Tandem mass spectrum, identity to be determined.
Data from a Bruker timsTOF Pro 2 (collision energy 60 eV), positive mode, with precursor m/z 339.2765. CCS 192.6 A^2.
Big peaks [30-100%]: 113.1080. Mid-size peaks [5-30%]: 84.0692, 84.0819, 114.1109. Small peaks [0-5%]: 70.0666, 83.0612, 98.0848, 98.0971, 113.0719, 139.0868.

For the [M+H]+ case the neutral comes to 339.2765 - 1.0073 = 338.2692 Da.
Only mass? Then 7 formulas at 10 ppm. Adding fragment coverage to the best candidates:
C11H34N10S +1.1 ppm, 94%
C18H34N4O2 +3.1 ppm, 96%
C13H32F2N8 -7.6 ppm, 95%
C11H31FN10O +7.7 ppm, 94%
C23H34N2 -8.8 ppm, 94%
The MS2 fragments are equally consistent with C18H34N4O2 and with C13H32F2N8; C18H34N4O2 is the formula (+3.1 ppm, RDBE 4).
Main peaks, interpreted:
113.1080 C6H13N2+, loss of C12H22N2O2
98.0848 C5H10N2+, loss of C13H25N2O2
84.0819 C5H10N+, loss of C13H25N3O2
84.0692 C4H8N2+, loss of C14H27N2O2
70.0666 C4H8N+, loss of C14H27N3O2
Fragments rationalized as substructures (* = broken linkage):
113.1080 *C(C)N1CCN(*)CC1
84.0692 *N1CCN(*)CC1
70.0666 *NC(C)(C)C
All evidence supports C18H34N4O2 with the connectivity CC(C(=O)N1CCCCCC1)N1CCN(C(=O)NC(C)(C)C)CC1.
